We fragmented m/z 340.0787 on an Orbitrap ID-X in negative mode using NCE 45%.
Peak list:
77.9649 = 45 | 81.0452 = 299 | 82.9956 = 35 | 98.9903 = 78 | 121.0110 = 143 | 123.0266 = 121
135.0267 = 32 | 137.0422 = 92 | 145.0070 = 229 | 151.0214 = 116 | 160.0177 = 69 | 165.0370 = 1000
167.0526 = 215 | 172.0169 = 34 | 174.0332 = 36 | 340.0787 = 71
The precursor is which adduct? [M-H]-
Proposed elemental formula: C14H19N3O3S2
Anyone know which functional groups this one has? sulfonamide; thiophene; pyrazole
Annotation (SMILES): Cn1cc(S(=O)(=O)NCC2(c3cccs3)CCOCC2)cn1
